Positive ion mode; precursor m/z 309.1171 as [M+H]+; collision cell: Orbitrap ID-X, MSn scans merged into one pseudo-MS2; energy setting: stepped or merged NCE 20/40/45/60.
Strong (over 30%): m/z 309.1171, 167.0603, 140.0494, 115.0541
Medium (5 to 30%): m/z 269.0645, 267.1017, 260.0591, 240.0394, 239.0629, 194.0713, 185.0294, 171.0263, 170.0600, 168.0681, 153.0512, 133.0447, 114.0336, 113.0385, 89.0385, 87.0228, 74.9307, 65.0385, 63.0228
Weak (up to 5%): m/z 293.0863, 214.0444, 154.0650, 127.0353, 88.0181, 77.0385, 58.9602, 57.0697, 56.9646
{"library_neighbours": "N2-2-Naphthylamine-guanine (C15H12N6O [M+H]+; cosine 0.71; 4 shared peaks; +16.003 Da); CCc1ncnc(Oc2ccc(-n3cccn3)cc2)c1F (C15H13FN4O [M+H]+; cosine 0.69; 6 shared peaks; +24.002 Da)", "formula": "C17H16N4S", "groups": "benzene ring", "smiles": "CC(C)(C)c1nnc2sc(-c3cccc4ccccc34)nn12", "name": "3-tert-butyl-6-(1-naphthyl)[1,2,4]triazolo[3,4-b][1,3,4]thiadiazole"}
